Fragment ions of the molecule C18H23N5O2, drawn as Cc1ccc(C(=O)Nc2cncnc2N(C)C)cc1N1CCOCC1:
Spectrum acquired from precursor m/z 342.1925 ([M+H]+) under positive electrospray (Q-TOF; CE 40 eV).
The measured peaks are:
major: 176.1082 [C11H14NO+], 204.1026 [C12H14NO2+], 342.1938 [C18H24N5O2+], 165.0783 [C7H9N4O+]
moderate: 297.1360 [C16H17N4O2+], 132.0820 [C9H10N+], 105.0708, 117.0582 [C8H7N+], 270.1257
minor: 146.0967 [C10H12N+], 140.0824, 160.0766 [C10H10NO+], 145.0895 [C10H11N+], 148.1129 [C10H14N+], 109.0646, 133.0895 [C9H11N+]
Collision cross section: 192.4
